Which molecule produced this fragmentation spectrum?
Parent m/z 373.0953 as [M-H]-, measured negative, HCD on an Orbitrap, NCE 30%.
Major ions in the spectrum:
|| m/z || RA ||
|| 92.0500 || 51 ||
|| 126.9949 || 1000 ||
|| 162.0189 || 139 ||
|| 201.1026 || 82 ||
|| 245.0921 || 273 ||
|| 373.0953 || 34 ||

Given [M-H]-, one obtains M = 373.0953 + 1.0073 = 374.1026 Da.
Elemental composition C19H19ClN2O4 (-2.0 ppm, RDBE 11), picked from 69 formulas within 5 ppm.
Subformula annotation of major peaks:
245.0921 C13H13N2O3-, loss of C6H5ClO
201.1026 C12H13N2O-, loss of C7H5ClO3
162.0189 C8H4NO3-, loss of C11H14ClNO
126.9949 C6H4ClO-, loss of C13H14N2O3
92.0500 C6H6N-, loss of C13H12ClNO4
All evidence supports C19H19ClN2O4 with the connectivity O=C(O)c1cccc(NC(=O)N2CCC(Oc3ccccc3Cl)CC2)c1.
Remember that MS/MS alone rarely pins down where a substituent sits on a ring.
